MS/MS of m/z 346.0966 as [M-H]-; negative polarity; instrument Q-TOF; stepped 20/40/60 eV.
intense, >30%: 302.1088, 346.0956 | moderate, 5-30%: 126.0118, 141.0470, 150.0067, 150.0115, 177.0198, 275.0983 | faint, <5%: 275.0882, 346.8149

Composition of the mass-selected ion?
C17H17ClN3O3-
Q: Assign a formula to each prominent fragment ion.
302.1088 C16H17ClN3O-
What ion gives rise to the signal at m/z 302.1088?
C16H17ClN3O-
Losses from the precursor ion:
CO2 (carbon dioxide) to 302.1088
State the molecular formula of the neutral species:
C17H18ClN3O3
Please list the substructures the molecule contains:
carboxylic acid; amide; benzene ring; pyrrolidine; pyrazole; aryl chloride
Propose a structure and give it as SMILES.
CC1CN(C(=O)c2cnn(-c3ccccc3Cl)c2)CC1(C)C(=O)O
